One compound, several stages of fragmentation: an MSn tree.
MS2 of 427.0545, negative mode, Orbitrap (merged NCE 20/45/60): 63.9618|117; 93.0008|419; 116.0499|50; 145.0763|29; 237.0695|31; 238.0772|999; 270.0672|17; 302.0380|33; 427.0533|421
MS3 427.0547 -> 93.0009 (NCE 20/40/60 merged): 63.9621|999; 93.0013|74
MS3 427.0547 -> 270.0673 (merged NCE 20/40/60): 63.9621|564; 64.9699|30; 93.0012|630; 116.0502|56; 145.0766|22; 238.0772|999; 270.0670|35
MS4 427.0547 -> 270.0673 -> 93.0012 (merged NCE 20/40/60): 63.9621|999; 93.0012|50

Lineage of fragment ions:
C18H20ClN2O4S2- -(C16H15ClN2O2S)-> C2H5O2S-
Ion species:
[M-H]-
Chemical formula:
C18H21ClN2O4S2
Elucidated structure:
CCS(=O)(=O)N1CCc2ccc(NS(=O)(=O)Cc3ccc(Cl)cc3)cc2C1
